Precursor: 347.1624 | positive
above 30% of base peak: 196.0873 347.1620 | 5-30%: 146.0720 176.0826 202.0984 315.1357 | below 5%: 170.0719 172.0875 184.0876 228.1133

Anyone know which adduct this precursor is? [M+H]+. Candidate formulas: C17H23N4O2P (-2.1 ppm), C19H18N6O (+2.6 ppm), C11H19F5N6O (+3.1 ppm), C17H28Cl2N2O (-7.9 ppm); 63 CHNOPSFCl formulas within 10 ppm. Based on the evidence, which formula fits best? C19H18N6O. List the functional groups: methoxy, nitrile, pyridine, pyrrolidine, imidazole. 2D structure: COC1CC(c2nc(-c3cccnc3)c[nH]2)N(c2ncccc2C#N)C1. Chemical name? 2-[(2S,4R)-4-methoxy-2-[4-(pyridin-3-yl)-1H-imidazol-2-yl]pyrrolidin-1-yl]pyridine-3-carbonitrile. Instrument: Bruker timsTOF Pro 2. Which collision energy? 20 eV. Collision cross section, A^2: 181.4.
